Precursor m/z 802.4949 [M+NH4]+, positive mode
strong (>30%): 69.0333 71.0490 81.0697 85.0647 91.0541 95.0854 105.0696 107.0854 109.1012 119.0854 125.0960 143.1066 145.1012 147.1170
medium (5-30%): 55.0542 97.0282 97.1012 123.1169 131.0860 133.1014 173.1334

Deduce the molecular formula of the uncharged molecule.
C41H68O14
Major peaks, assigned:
143.1066 C8H15O2+; 125.0960 C8H13O+; 107.0854 C8H11+; 71.0490 C4H7O+; 69.0333 C4H5O+
Structure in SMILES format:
C1(OC2C(OC3CCC45CC46CCC4(C)C(C7(C)CCC(C(C)(C)O)O7)C(O)CC4(C)C6CC(O)C5C3(C)C)OCC(O)C2O)OC(CO)C(O)C(O)C1O
Name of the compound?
Astragaloside III
Which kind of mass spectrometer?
Orbitrap ID-X
Collision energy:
60% (normalized)
